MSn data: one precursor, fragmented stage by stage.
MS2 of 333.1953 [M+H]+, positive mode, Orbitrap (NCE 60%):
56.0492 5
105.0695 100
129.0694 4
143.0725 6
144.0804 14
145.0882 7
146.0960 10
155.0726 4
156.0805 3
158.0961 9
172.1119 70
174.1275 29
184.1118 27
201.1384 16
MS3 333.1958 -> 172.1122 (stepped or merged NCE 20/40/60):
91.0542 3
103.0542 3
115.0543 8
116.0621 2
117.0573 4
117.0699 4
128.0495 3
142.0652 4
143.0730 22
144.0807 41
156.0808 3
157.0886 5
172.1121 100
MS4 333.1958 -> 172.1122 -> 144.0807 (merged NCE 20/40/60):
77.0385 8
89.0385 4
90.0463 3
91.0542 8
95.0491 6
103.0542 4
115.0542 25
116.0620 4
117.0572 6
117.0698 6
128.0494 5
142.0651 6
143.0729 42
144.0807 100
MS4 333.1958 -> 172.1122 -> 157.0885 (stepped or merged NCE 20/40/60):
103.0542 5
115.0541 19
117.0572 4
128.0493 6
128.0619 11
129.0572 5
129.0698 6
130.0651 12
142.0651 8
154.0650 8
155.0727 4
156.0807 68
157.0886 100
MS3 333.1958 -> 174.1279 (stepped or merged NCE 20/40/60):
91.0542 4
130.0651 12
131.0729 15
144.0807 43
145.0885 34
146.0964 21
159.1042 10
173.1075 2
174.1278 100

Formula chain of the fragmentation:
C22H25N2O+ -(C10H11NO)-> C12H14N+ -(C2H4)-> C10H10N+
C22H25N2O+ -(C10H11NO)-> C12H14N+ -(CH3)-> C11H11N+
C22H25N2O+ -(C10H9NO)-> C12H16N+
Composition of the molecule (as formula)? C22H24N2O
What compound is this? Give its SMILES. CCn1cc2c3c(cccc31)CN(C(=O)Cc1ccccc1C)CC2
What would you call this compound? 1-(1-ETHYL-1,3,4,6-TETRAHYDRO-5H-AZEPINO[5,4,3-CD]INDOL-5-YL)-2-(2-METHYLPHENYL)-1-ETHANONE
